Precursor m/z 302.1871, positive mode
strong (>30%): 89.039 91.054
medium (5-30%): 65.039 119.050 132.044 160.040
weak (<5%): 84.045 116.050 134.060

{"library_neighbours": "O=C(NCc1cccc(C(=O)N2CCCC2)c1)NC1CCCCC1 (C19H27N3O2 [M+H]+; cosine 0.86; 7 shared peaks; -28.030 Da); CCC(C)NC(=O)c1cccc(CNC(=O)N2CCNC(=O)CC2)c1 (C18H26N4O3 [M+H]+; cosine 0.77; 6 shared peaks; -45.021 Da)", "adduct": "[M+H]+", "candidate_formulas": "C9H25ClFN7O (+1.7 ppm), C17H23N3O2 (+2.6 ppm), C16H28ClNO2 (-3.4 ppm); 15 CHNOPSFCl formulas within 10 ppm", "formula": "C17H23N3O2", "smiles": "O=C(NCc1cccc(C(=O)N2CCCCC2)c1)N1CCC1", "instrument": "Bruker timsTOF Pro 2", "collision_energy": "60 eV", "ccs": "172.6"}
